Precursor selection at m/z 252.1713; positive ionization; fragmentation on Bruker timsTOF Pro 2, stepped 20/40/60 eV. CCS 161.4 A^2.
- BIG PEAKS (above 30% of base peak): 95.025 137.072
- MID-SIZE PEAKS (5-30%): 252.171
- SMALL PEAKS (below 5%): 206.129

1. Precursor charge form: [M+H]+
2. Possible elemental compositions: C13H21N3O2 (+2.6 ppm), C11H26NO3P (-4.0 ppm), C12H26ClNO2 (-4.7 ppm), C8H22ClN7 (+6.0 ppm); 5 CHNOPSFCl formulas within 10 ppm
3. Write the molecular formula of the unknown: C13H21N3O2
4. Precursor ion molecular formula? C13H22N3O2+
5. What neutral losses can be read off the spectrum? C2H6O (ethanol) to 206.129
6. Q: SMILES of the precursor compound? CCOC1(C)CN(C(=O)c2ccn(C(C)C)n2)C1
